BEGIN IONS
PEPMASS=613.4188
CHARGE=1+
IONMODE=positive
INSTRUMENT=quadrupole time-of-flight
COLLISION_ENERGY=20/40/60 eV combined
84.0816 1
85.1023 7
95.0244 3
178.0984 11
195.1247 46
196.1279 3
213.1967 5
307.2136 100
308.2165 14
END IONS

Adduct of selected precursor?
[2M+H]+
Candidate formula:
C16H26N4O2
Annotated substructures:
amide; piperidine; pyrazole
SMILES:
c1n[nH]cc1C(=O)N1CCC(NC(=O)C(C)C(C)(C)C)CC1
